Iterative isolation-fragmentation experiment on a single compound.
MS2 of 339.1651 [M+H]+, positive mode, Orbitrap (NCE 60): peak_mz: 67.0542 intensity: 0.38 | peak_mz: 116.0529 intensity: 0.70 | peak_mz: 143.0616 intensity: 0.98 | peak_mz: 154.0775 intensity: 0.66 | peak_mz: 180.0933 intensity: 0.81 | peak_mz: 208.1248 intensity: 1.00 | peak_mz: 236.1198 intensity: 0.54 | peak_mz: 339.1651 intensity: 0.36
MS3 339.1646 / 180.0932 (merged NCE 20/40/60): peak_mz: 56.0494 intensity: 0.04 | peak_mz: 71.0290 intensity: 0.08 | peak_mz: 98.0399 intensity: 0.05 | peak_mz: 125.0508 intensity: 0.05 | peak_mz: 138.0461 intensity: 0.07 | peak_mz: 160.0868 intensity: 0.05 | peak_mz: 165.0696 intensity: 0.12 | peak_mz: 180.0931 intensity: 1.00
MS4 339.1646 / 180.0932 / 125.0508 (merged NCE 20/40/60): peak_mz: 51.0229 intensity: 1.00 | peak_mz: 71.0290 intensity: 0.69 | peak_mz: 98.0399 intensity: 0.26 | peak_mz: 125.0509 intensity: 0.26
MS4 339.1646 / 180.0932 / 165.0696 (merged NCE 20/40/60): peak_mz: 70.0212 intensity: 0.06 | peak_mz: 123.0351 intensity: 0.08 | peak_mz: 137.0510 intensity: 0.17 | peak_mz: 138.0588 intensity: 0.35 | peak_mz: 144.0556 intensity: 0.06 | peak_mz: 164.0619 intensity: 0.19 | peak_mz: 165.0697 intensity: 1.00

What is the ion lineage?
C16H24FN4OS+, minus C7H13NOS gives C9H11FN3+, minus C3H5N gives C6H6FN2+
C16H24FN4OS+, minus C7H13NOS gives C9H11FN3+, minus CH3 gives C8H8FN3+
Q: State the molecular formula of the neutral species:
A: C16H23FN4OS
Q: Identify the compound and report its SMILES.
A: C1CSCCN1C(=O)C1CCCN(c2ncnc(CC)c2F)C1
